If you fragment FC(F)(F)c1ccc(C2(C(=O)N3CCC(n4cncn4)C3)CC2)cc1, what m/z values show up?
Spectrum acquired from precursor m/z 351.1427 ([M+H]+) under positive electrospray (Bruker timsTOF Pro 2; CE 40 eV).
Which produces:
strong (>30%): 165.051 185.058
medium (5-30%): 193.046 254.115 262.104 331.137
weak (<5%): 96.045 116.062
